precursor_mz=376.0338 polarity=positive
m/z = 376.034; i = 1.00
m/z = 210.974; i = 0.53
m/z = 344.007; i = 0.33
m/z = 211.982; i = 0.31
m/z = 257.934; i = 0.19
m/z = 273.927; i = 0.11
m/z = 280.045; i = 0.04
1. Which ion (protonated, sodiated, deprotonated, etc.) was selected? [M+H]+
2. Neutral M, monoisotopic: 375.0252
3. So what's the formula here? C13H18BrN3O3S
4. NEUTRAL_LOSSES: CH4O (methanol) to 344.007
5. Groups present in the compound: methoxy; sulfonamide; pyridine; aryl bromide
6. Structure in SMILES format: COC(CS(=O)(=O)Nc1ncc2[nH]ccc2c1Br)C(C)C
7. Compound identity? N-{4-bromo-1H-pyrrolo[2,3-c]pyridin-5-yl}-2-methoxy-3-methylbutane-1-sulfonamide
8. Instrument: Bruker timsTOF Pro 2
9. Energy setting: 20 eV
10. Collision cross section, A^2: 174.2
